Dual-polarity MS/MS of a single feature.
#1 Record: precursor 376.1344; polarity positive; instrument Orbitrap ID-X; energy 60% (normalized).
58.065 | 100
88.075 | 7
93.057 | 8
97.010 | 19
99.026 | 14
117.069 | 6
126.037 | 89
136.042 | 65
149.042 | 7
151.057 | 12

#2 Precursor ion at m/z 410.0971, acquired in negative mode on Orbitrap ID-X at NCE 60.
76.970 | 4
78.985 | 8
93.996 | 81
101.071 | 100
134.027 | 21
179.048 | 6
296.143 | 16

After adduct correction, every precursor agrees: 375.1271 from 376.1344 as [M+H]+, 375.1277 from 410.0971 as [M+Cl]-.
Formula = C15H25N3O4S2
Fragments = from the [M+Cl]- precursor, 296.143 C14H22N3O2S-, 134.027 C4H8NO2S-, 101.071 C4H9N2O-, 93.996 CH4NO2S-, 78.985 CH3O2S-
Smiles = CC(C)(NS(C)(=O)=O)C(=O)NCC(c1cccs1)N1CCOCC1
